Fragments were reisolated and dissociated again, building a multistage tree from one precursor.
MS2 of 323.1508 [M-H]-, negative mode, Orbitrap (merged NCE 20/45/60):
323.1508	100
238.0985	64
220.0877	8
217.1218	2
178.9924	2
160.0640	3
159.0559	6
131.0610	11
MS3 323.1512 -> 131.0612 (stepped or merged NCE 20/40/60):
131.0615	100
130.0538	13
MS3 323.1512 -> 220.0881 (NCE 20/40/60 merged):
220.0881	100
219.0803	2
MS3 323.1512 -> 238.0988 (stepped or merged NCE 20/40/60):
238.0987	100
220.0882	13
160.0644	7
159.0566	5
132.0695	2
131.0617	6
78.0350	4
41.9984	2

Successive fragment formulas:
C18H19N4O2- -(C10H12N2O2)-> C8H7N2-
C18H19N4O2- -(C4H9NO2)-> C14H10N3-
C18H19N4O2- -(C4H7NO)-> C14H12N3O-
formula: C18H20N4O2
smiles: CC(N)CC(=O)Nc1ccc2c(c1)CCN2C(=O)c1cccnc1
